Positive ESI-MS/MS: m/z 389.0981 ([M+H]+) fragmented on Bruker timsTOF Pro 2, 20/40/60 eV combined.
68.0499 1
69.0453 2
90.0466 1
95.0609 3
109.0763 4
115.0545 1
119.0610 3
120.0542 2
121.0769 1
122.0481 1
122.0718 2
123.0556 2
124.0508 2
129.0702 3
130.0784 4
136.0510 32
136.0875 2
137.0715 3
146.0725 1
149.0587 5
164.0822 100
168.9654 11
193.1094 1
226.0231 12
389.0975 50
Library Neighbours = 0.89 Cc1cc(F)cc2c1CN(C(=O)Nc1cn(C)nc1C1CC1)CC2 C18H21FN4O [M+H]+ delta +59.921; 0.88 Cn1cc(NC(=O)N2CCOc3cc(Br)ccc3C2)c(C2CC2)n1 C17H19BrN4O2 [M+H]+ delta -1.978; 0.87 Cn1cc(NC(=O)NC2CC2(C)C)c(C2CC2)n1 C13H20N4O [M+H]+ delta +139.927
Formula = C18H21BrN4O
Smiles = Cn1cc(NC(=O)N2CC(Cc3ccccc3Br)C2)c(C2CC2)n1
Name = 3-[(2-bromophenyl)methyl]-N-(3-cyclopropyl-1-methyl-1H-pyrazol-4-yl)azetidine-1-carboxamide
